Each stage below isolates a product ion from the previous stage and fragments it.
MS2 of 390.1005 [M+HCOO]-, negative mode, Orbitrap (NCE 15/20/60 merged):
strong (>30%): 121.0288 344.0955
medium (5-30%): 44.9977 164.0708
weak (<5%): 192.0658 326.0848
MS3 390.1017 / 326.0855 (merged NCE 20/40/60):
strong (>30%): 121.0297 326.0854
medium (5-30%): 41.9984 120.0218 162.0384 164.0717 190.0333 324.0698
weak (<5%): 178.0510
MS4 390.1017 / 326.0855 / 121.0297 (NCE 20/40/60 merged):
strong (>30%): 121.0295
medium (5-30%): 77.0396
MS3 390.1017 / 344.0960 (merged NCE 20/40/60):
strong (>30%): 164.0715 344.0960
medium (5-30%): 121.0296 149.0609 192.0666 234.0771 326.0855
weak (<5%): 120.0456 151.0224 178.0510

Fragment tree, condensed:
C19H20NO6S-, minus CH4O3 gives C18H16NO3S-, minus C11H11NOS gives C7H5O2-
C19H20NO6S-, minus CH2O2 gives C18H18NO4S-
Question: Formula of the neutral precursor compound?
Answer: C18H19NO4S
Question: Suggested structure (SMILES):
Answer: COC(=O)c1ccc(C(=O)NCC2(O)CCCc3sccc32)cc1
